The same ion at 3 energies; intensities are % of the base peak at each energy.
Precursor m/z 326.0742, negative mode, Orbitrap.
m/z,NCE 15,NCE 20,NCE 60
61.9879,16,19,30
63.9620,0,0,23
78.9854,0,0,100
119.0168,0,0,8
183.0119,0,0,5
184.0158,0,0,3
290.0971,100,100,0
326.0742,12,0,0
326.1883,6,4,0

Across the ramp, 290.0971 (C14H16N3O2S-) is the base peak at the low end and 78.9854 (CH3O2S-) at the high end.
1. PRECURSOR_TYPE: [M+Cl]-
2. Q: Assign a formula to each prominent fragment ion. 290.0971 C14H16N3O2S-; 78.9854 CH3O2S-; 63.9620 O2S-
3. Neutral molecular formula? C14H17N3O2S
4. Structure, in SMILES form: Cc1ccc2ncnc(NCC3(S(C)(=O)=O)CC3)c2c1
